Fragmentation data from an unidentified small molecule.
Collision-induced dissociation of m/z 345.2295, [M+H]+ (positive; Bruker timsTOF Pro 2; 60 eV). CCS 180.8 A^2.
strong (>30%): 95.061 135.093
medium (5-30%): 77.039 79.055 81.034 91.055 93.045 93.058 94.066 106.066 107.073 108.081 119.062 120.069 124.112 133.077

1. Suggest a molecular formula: C19H28N4O2
2. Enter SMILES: CCN1CCCC(CN(C)C(=O)Cc2ccoc2)C1c1cnn(C)c1
